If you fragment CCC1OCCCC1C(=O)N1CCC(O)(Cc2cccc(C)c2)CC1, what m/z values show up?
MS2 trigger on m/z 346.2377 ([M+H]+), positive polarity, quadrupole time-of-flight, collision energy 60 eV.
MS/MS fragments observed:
82.0658 33 C5H8N+
95.0863 55 C7H11+
105.0707 100 C8H9+
128.0631 48 C10H8+
129.0705 35 C10H9+
143.0864 50 C11H11+
156.0941 29 C12H12+
CCS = 187.9
